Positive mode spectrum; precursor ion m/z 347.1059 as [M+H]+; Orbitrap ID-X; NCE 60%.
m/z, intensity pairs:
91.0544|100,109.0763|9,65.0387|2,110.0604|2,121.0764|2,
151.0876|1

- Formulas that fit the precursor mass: C17H18N2O4S (-0.3 ppm), C15H20FO6P (+1.4 ppm), C20H17F3S (-4.9 ppm); 50 CHNOPSFCl formulas within 5 ppm
- What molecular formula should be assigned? C17H18N2O4S
- Which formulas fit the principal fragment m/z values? 109.0763 C6H9N2+, 91.0544 C7H7+
- Any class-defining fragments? 91.0544 = benzyl/tropylium
- Identify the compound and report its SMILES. CC(=O)Nc1cccc(NC(=O)CS(=O)(=O)Cc2ccccc2)c1
